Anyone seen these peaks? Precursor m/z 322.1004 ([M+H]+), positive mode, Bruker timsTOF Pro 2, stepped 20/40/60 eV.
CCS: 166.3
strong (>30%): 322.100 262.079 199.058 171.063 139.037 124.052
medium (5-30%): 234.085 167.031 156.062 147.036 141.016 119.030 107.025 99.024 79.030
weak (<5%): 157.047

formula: C15H13F2N3O3
smiles: O=C(OC)C(C)(NC(=O)c1cnccn1)c1cc(F)ccc1F
